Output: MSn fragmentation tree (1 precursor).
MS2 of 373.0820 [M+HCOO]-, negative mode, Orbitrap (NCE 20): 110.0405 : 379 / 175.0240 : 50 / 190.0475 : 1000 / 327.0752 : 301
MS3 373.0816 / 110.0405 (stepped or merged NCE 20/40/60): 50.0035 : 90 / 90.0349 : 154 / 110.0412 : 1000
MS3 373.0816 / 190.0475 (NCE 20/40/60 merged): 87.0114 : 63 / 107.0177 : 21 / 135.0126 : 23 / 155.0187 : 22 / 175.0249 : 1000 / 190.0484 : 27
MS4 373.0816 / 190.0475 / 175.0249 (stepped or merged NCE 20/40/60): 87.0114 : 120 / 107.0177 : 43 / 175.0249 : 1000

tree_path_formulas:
C16H13F4N2O4-, minus C10H8F3NO4 gives C6H5FN-
Formula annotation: C15H12F4N2O2
Translate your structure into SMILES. COc1ccc(C(F)(F)F)cc1NC(=O)Nc1ccccc1F
